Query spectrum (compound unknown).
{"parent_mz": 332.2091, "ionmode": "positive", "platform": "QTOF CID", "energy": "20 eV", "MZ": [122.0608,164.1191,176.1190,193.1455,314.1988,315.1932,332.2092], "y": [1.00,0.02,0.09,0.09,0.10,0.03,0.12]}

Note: [M+H]+ assumed; M = 332.2091 - 1.0073 = 331.2018 Da.
Filtering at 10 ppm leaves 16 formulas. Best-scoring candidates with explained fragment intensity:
C14H26FN5O3 -0.4 ppm, 98%
C15H30N3O3P -2.0 ppm, 91%
C17H25N5O2 +3.0 ppm, 98%
C11H27F2N5O4 -3.9 ppm, 91%
C14H29N5O2S -7.2 ppm, 91%
Rather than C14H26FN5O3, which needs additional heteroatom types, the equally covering C17H25N5O2 is selected (+3.0 ppm, RDBE 8).
Going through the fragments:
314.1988 C17H24N5O+, loss of water (H2O)
193.1455 C10H17N4+, loss of C7H9NO2
176.1190 C10H14N3+, loss of C7H12N2O2
122.0608 C7H8NO+, loss of C10H18N4O
It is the C17H25N5O2 compound drawn as CCc1nnc(C2CC(O)C(CNC(=O)c3ccn(C)c3C)C2)[nH]1.
